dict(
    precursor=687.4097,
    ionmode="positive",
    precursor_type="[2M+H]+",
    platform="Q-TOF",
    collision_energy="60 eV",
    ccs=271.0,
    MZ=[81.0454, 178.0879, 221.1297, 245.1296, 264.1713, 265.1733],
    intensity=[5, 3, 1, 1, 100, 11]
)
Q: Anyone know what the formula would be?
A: C18H25N5O2
Q: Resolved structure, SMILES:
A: CC(C)Cc1cc(C(=O)N2CCN(Cc3cn[nH]c3)CC2)cc(O)n1
